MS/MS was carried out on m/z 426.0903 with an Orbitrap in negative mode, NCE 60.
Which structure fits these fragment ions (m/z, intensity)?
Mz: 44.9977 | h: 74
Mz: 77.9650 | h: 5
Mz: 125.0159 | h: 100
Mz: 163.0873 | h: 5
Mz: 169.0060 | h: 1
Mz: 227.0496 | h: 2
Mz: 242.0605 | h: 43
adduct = [M+HCOO]-
formula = C17H20ClN3O3S
smiles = n12cc(S(=O)(=O)NCCc3ccc(Cl)cc3)cc1C(=O)N(C)CCC2
name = N-[2-(4-CHLOROPHENYL)ETHYL]-2-METHYL-1-OXO-1H,2H,3H,4H,5H-PYRROLO[1,2-A][1,4]DIAZEPINE-8-SULFONAMIDE
